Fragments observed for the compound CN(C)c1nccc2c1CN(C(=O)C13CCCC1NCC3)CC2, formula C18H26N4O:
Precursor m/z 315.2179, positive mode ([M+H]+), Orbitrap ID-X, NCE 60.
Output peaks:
# big peaks (30-100%)
110.096 [C7H12N+] 149.107 [C9H13N2+]
# mid-size peaks (5-30%)
163.123 [C10H15N2+] 82.065 [C5H8N+] 178.134 [C10H16N3+] 161.107 [C10H13N2+] 81.070 [C6H9+]
# small peaks (0-5%)
136.076 [C8H10NO+] 147.092 [C9H11N2+] 93.070 [C7H9+] 69.070 [C5H9+] 108.081 [C7H10N+] 67.054 [C5H7+] 91.054 [C7H7+] 120.081 [C8H10N+] 206.129 [C11H16N3O+]
